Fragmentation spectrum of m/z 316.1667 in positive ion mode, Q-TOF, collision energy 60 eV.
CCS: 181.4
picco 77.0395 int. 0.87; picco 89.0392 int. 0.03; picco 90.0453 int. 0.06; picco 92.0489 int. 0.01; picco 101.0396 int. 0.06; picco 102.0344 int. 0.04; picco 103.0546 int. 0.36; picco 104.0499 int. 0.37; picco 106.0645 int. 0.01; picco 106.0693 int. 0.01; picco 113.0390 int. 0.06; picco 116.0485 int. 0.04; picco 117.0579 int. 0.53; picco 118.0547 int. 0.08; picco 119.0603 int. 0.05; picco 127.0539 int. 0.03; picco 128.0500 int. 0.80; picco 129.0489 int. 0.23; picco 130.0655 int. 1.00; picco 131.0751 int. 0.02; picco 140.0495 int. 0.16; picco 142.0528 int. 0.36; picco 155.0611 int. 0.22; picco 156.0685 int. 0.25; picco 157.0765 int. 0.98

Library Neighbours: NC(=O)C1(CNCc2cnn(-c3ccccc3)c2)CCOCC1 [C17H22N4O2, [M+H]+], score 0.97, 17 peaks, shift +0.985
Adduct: [M+H]+
Formula: C17H21N3O3
Precursor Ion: C17H22N3O3+
Smiles: COC(=O)CC1CN(Cc2cnn(-c3ccccc3)c2)CCO1
